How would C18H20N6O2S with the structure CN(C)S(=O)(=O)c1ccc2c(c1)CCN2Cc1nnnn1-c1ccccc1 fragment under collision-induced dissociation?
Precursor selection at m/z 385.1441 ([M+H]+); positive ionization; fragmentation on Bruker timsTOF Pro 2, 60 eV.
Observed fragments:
<mz>132.070 131.073 131.061 130.065 117.058 116.050 104.050 77.039</mz>
<intensity>0.31 0.88 1.00 0.47 0.40 0.14 0.31 0.37</intensity>
CCS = 193.4
